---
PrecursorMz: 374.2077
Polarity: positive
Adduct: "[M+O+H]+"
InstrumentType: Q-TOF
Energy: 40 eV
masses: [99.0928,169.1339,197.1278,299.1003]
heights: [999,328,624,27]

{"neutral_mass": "357.2052", "formula": "C20H27N3O3", "groups": "amide, tertiary amine, benzene ring, piperazine", "smiles": "O=C(CN1CCN(C(=O)C2CCCO2)CC1)N1CCc2ccccc2C1"}
